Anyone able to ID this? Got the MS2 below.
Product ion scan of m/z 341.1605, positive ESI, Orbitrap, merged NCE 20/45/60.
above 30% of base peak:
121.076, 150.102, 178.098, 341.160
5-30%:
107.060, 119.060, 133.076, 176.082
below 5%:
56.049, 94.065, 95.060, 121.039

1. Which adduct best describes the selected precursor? [M+H]+
2. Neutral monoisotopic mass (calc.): 340.1535
3. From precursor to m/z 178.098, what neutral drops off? C9H9NO2
4. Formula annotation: C18H20N4O3
5. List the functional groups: lactam; urea; benzene ring; pyridine; piperazine
6. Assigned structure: CCOc1ccc(NC(=O)N2CCN(c3cccnc3)C(=O)C2)cc1
